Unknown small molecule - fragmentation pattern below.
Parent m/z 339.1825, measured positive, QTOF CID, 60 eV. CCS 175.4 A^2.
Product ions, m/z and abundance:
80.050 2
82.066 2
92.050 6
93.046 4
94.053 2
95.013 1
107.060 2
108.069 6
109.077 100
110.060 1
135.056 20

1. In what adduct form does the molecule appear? [M+H]+
2. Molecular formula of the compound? C19H22N4O2
3. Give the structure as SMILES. c1(NC(=O)NCc2ccc(CN3CCCC3=O)cc2)ccncc1C
